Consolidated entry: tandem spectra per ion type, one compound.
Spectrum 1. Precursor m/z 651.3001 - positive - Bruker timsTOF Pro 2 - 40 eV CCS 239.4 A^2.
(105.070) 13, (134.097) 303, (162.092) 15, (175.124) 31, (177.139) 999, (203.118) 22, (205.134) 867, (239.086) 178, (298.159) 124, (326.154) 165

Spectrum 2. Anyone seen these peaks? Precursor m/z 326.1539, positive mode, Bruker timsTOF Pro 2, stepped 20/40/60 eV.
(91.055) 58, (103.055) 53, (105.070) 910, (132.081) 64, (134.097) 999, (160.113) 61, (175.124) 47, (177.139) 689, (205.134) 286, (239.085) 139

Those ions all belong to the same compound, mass 325.1464 from 651.3001 as [2M+H]+, 325.1466 from 326.1539 as [M+H]+.
Formula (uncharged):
C15H23N3O3S
Major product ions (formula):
from the [2M+H]+ precursor, 205.134 C12H17N2O+; 177.139 C11H17N2+; 175.124 C11H15N2+; 134.097 C9H12N+
Structure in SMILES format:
CC(C)NS(=O)(=O)N1CCCNC(=O)C1Cc1ccccc1
Proposed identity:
2-benzyl-3-oxo-N-(propan-2-yl)-1,4-diazepane-1-sulfonamide
